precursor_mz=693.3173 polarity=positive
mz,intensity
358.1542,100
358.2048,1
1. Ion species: [2M+Na]+
2. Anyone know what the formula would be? C17H22FN3O3
3. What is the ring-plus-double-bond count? 8
4. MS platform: Bruker timsTOF Pro 2
5. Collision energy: 20 eV
6. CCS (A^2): 255.8
